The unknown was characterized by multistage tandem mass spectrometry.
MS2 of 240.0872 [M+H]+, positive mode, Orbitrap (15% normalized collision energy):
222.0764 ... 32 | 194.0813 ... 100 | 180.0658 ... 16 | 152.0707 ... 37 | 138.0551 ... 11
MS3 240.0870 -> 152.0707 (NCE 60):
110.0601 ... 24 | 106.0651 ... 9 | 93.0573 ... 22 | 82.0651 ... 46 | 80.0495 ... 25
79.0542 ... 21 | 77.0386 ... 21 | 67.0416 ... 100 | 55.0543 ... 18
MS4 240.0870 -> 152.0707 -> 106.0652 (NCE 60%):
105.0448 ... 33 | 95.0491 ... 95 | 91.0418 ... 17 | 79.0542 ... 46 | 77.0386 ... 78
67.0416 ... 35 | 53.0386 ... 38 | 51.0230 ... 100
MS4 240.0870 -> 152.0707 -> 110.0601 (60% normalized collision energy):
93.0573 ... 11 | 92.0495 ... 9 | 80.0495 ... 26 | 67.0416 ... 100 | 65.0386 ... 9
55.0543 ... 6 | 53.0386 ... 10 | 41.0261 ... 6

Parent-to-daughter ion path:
C11H14NO5+ -(C3H4O3)-> C8H10NO2+ -(CH2O2)-> C7H8N+
C11H14NO5+ -(C3H4O3)-> C8H10NO2+ -(C2H2O)-> C6H8NO+
FORMULA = C11H13NO5
SMILES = c1(CC(=O)O)c(CCC(=O)O)c[nH]c1C(C)=O
